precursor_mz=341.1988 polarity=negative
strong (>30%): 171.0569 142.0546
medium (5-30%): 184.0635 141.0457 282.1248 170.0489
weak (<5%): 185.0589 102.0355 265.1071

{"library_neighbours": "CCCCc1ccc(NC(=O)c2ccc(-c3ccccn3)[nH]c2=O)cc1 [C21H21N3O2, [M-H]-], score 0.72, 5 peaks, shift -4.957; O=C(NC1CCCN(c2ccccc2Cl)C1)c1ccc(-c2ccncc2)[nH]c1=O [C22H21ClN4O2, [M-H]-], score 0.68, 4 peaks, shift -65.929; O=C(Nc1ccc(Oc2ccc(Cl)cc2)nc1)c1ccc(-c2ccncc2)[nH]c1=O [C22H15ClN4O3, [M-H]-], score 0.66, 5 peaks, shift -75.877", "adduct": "[M-H]-", "candidate_formulas": "C11H28ClFN8O (+0.6 ppm), C19H26N4O2 (+1.5 ppm), C13H28F2N4O4 (-5.2 ppm), C14H26F4N4O (+5.3 ppm), C16H27F5N2 (-9.8 ppm); 34 CHNOPSFCl formulas within 10 ppm", "formula": "C19H26N4O2", "precursor_ion": "C19H25N4O2-", "fragments": "282.1248 C16H16N3O2-, 171.0569 C10H7N2O-, 170.0489 C10H6N2O-, 142.0546 C9H6N2-, 141.0457 C9H5N2-", "smiles": "CCC(CC)(CNC(=O)c1ccc(-c2ccncc2)[nH]c1=O)N(C)C", "instrument": "Bruker timsTOF Pro 2", "collision_energy": "60 eV", "ccs": "191.1"}
